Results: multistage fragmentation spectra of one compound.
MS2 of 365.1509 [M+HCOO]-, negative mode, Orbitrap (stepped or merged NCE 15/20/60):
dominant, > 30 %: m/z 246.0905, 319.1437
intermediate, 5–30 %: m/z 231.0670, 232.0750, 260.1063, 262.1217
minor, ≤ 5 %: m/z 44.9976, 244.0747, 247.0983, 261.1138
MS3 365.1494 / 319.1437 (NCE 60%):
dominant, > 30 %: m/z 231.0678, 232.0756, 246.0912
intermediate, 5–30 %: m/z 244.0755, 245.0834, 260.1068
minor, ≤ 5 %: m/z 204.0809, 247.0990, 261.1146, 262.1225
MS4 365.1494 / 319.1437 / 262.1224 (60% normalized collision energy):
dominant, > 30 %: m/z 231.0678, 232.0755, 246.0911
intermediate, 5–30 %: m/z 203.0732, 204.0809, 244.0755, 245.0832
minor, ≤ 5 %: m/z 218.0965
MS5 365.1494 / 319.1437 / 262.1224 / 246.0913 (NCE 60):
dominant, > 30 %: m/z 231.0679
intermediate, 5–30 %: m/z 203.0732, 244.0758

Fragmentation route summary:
C21H21N2O4-, minus CH2O2 gives C20H19N2O2-, minus C2H3NO gives C18H16NO-, minus CH4 gives C17H12NO-
- Best-fit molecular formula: C20H20N2O2
- In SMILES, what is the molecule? COc1cccc(-c2[nH]c3ccccc3c2C2CCC(=O)N2C)c1
